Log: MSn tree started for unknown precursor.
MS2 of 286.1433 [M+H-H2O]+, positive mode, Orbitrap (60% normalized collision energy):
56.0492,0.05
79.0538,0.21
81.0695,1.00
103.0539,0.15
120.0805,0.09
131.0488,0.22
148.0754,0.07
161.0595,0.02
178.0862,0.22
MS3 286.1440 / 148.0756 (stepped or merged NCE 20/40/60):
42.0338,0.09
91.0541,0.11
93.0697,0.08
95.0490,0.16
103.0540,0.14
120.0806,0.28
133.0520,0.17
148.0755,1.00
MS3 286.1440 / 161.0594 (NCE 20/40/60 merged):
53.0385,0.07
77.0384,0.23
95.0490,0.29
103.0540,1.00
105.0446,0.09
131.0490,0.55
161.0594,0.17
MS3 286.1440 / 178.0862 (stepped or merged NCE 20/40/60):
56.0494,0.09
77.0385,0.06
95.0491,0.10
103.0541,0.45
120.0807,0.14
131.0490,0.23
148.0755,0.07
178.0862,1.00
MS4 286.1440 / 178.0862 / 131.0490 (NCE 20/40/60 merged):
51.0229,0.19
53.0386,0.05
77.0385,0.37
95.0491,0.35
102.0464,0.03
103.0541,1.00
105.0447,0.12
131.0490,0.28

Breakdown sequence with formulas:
C17H20NO3+, minus C8H10O2 gives C9H10NO+
C17H20NO3+, minus C7H11NO gives C10H9O2+
C17H20NO3+, minus C7H8O gives C10H12NO2+, minus CH5NO gives C9H7O+
FORMULA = C17H21NO4
SMILES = CC(O)(CNC(=O)C1CC=CCC1)c1ccc2c(c1)OCO2
